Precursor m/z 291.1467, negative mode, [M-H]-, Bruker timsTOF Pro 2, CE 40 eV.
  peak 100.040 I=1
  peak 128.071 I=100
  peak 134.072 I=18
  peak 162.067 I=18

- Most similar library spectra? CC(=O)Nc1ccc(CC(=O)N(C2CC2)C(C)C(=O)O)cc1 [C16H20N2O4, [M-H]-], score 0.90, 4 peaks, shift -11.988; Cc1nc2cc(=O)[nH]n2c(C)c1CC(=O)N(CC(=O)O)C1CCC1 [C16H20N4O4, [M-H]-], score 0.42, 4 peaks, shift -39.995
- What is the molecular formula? C14H20N4O3
- Annotated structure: CC1CCC(C(=O)O)N1C(=O)Cc1nc(C2CC2)nn1C
